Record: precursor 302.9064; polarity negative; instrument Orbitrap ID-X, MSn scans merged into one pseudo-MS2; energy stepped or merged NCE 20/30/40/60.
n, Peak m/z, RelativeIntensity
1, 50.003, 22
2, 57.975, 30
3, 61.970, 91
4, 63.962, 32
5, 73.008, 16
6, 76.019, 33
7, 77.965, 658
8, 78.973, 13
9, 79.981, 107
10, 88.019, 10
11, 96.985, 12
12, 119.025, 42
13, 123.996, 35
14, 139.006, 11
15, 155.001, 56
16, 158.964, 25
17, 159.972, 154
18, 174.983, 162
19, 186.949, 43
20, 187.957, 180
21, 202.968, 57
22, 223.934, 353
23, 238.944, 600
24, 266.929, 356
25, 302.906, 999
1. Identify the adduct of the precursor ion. [M-H]-
2. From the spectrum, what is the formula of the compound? C6H6Cl2N2O4S2
3. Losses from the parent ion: ClH (hydrogen chloride) to 266.929
4. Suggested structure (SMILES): NS(=O)(=O)c1cc(Cl)c(Cl)c(S(N)(=O)=O)c1
5. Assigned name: dichlorphenamide
